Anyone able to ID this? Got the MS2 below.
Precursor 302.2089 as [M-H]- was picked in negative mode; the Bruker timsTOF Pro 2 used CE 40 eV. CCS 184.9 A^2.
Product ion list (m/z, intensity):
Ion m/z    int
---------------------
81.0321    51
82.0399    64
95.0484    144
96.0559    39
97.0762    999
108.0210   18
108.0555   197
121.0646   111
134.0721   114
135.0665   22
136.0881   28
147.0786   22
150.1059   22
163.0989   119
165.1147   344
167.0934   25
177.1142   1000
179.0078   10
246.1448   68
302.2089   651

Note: [M-H]- assumed; M = 302.2089 + 1.0073 = 303.2162 Da.
Neutral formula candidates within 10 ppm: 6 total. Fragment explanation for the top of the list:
C14H29N3O4 +1.2 ppm, 86%
C15H25N7 -3.2 ppm, 99%
C15H30FN3S +5.7 ppm, 51%
C12H26FN7O -7.0 ppm, 60%
Final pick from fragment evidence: C15H25N7, at -3.2 ppm, RDBE 7.
So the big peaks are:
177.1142 C9H13N4-, loss of C6H11N3
165.1147 C8H13N4-, loss of C7H11N3
163.0989 C8H11N4-, loss of C7H13N3
108.0555 C5H6N3-, loss of C10H18N4
95.0484 C4H5N3-, loss of C11H19N4
Cleavage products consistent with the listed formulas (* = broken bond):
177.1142 *CN1CCCCC1c1n[nH]c(C)n1
165.1147 *N1CCCCC1c1n[nH]c(C)n1
163.0989 *N1CCCCC1c1n[nH]c(C)n1
Final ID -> Cc1nc(C2CCCCN2Cc2ncnn2CC(C)C)n[nH]1 | C15H25N7
